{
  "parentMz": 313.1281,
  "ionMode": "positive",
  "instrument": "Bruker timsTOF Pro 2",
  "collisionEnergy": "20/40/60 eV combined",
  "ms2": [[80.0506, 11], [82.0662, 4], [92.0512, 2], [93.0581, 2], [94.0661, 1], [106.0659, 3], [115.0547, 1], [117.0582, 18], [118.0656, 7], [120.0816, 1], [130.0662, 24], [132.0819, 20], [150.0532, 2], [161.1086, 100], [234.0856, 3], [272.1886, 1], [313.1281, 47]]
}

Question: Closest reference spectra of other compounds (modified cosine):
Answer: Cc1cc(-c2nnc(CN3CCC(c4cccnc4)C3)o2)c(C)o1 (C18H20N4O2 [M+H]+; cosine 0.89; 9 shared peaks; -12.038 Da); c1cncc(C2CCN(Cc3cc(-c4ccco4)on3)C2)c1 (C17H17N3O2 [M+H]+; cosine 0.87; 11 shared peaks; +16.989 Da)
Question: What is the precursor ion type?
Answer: [M+H]+
Question: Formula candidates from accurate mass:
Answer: C14H15F3N4O (+3.3 ppm), C9H16N10OS (-6.7 ppm), C11H22ClFN4OS (+6.8 ppm), C9H18F2N6O2S (+9.0 ppm); 43 CHNOPSFCl formulas within 10 ppm
Question: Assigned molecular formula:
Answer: C14H15F3N4O
Question: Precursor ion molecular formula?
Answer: C14H16F3N4O+
Question: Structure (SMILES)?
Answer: FC(F)(F)Cc1noc(CN2CCCC2c2cccnc2)n1
Question: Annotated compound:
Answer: 3-(1-{[3-(2,2,2-trifluoroethyl)-1,2,4-oxadiazol-5-yl]methyl}pyrrolidin-2-yl)pyridine
